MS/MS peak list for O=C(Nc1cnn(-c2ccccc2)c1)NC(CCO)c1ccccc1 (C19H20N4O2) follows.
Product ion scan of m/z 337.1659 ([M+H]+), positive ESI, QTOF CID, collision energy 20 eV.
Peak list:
| m/z | rel. int. |
|---|---|
| 91.054 | 8 |
| 105.070 | 11 |
| 117.070 | 12 |
| 135.081 | 18 |
| 152.107 | 11 |
| 160.088 | 6 |
| 186.067 | 100 |
| 203.093 | 22 |
| 337.166 | 41 |
Collision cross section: 189.2
